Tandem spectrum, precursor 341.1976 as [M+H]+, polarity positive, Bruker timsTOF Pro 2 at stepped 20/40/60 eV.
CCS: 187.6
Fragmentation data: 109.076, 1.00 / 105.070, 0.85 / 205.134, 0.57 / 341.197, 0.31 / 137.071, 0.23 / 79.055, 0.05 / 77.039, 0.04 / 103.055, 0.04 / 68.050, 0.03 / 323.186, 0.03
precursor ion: C19H25N4O2+
formula: C19H24N4O2
rdbe: 10
smiles: Cc1ccc(CN2CCC(NC(=O)Cc3c(C)n[nH]c3C)C2=O)cc1
